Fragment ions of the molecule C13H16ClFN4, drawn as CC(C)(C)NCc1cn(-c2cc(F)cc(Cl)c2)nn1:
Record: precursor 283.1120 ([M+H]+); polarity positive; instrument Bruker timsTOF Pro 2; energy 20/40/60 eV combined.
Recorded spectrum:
**tall (>30%)** 182.018
**medium (5-30%)** 120.038, 126.035, 128.991, 146.041, 147.049, 227.050
**short (<5%)** 99.023
Collision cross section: 171.2
